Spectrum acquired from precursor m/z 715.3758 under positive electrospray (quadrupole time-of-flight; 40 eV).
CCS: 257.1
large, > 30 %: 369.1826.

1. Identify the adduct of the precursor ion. [2M+Na]+
2. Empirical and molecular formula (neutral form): C16H30N2O4S
